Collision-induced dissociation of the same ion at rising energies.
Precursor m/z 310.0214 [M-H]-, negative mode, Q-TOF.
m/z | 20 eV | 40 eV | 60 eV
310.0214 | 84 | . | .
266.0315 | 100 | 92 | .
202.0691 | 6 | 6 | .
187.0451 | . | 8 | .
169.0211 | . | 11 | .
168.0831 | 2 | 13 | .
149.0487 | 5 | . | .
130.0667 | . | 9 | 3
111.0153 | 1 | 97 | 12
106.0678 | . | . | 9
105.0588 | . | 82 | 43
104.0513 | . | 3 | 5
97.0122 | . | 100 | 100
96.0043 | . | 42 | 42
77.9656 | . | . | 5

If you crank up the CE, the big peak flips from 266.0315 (C12H12NO2S2-) to 97.0122 (C5H5S-).
fragments: 266.0315 C12H12NO2S2-; 169.0211 C7H7NO2S-; 105.0588 C7H7N-; 97.0122 C5H5S-; 96.0043 C5H4S-
formula: C13H13NO4S2
smiles: Cc1ccc(NS(=O)(=O)c2ccc(C)s2)c(C(=O)O)c1
name: 5-methyl-2-(5-methylthiophene-2-sulfonamido)benzoic acid
